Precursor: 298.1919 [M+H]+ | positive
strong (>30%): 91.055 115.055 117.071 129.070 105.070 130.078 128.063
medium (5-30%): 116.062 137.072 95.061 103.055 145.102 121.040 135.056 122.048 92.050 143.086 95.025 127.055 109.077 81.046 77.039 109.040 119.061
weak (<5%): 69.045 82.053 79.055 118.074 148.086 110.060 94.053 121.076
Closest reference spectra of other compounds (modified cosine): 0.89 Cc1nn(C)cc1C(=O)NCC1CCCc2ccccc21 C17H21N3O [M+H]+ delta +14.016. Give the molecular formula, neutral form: C18H23N3O. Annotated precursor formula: C18H24N3O+. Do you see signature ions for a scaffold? 91.055 = benzyl/tropylium. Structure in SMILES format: CC(C)c1[nH]ncc1C(=O)NCC1CCCc2ccccc21. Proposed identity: 5-(propan-2-yl)-N-[(1,2,3,4-tetrahydronaphthalen-1-yl)methyl]-1H-pyrazole-4-carboxamide. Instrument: Bruker timsTOF Pro 2. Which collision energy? 60 eV. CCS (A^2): 178.0.
